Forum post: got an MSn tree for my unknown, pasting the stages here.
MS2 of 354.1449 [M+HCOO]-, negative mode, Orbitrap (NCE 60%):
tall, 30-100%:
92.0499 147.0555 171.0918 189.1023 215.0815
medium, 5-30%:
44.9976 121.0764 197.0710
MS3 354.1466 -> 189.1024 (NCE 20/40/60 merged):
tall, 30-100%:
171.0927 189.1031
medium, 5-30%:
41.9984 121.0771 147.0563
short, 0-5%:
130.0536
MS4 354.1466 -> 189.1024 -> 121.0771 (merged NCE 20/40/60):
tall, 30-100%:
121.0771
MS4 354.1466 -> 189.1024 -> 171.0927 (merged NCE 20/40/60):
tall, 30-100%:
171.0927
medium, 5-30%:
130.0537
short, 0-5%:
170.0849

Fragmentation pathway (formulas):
C19H20N3O4- -(C8H7NO3)-> C11H13N2O- -(C4H4O)-> C7H9N2-
C19H20N3O4- -(C8H7NO3)-> C11H13N2O- -(H2O)-> C11H11N2-
Formula	C18H19N3O2
Smiles	C1CC1C(=O)Nc1cccc(NC(=O)Nc2ccccc2)c1C
